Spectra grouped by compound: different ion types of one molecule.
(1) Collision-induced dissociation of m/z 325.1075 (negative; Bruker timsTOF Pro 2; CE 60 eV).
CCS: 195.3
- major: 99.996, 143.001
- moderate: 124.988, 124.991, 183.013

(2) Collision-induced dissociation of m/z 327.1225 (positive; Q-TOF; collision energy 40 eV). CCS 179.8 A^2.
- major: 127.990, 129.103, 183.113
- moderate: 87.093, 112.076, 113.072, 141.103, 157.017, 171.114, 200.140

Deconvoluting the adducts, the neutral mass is 326.1148 from 325.1075 as [M-H]-, 326.1152 from 327.1225 as [M+H]+.
Q: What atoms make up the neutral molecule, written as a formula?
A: C14H19ClN4O3
Q: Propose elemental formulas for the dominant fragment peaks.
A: from the [M+H]+ precursor, 200.140 C9H18N3O2+; 183.113 C9H15N2O2+; 129.103 C6H13N2O+; 127.990 C5H3ClNO+; 87.093 C4H11N2+
Q: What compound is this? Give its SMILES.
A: CC(=O)N1CCN(C(=O)CCNC(=O)c2cc(Cl)c[nH]2)CC1
